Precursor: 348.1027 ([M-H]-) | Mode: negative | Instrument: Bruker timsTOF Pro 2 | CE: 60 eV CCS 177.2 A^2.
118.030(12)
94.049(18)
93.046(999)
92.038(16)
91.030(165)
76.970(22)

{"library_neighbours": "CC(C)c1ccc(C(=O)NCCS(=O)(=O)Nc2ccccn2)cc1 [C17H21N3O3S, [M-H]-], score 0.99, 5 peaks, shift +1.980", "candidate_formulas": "C16H19N3O4S (+1.0 ppm), C13H23ClF3NO2S (+2.8 ppm), C15H24ClNO4S (-4.2 ppm); 84 CHNOPSFCl formulas within 10 ppm", "formula": "C16H19N3O4S", "smiles": "CCOc1ccccc1C(=O)NCCS(=O)(=O)Nc1ccccn1"}
